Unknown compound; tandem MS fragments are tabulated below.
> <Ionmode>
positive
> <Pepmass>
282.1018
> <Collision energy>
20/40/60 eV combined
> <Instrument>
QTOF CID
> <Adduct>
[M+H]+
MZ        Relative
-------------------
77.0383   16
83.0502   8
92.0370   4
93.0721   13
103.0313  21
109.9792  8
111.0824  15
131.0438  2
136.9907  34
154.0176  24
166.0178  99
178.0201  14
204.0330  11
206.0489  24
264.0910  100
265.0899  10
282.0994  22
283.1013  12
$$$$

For [M+H]+ the neutral molecule weighs 282.1018 - 1.0073 = 281.0945.
Taking C13H16ClN3O2 from the 25 candidates at 10 ppm (+5.0 ppm error, RDBE 7).
MS2 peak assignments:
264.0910 C13H15ClN3O+, loss of water (H2O)
206.0489 C10H9ClN3+, loss of C3H8O2
166.0178 C7H5ClN3+, loss of C6H12O2
154.0176 C6H5ClN3+, loss of C7H12O2
136.9907 C6H2ClN2+, loss of C7H15NO2
Putative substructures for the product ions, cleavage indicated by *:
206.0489 *C1CCN(c2ncc(C#N)cc2Cl)C1
154.0176 *N(*)c1ncc(C#N)cc1Cl
136.9907 *c1ncc(C#N)cc1Cl
So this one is 5-chloro-6-[3-(1,3-dihydroxypropan-2-yl)pyrrolidin-1-yl]pyridine-3-carbonitrile, C13H16ClN3O2, with SMILES N#Cc1cnc(N2CCC(C(CO)CO)C2)c(Cl)c1.
